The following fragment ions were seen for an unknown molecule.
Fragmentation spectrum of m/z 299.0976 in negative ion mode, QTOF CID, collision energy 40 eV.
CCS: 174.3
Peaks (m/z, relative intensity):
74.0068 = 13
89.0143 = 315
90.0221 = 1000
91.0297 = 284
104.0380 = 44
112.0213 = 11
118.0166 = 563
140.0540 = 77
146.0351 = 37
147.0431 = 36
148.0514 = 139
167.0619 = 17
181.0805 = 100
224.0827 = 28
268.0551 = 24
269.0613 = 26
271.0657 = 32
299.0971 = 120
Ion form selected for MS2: [M-H]-. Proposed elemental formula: C15H16N4OS. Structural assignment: Cc1nc2c(s1)C(N(C)C(=O)c1ccc(C#N)[nH]1)CCC2. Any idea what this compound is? 5-cyano-N-methyl-N-(2-methyl-4,5,6,7-tetrahydro-1,3-benzothiazol-7-yl)-1H-pyrrole-2-carboxamide.
